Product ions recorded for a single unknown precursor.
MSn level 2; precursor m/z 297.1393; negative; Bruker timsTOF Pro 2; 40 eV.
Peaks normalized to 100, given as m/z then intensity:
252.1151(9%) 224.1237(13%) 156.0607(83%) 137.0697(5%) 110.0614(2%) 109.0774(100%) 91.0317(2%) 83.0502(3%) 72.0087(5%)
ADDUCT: [M-H]-
NEUTRAL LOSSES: CH3NO (formamide (or NH3 + CO)) to 252.1151
FORMULA: C13H22N4O2S
SMILES: CC(C)(C)c1nsc(N2CCC(C(O)C(N)=O)CC2)n1
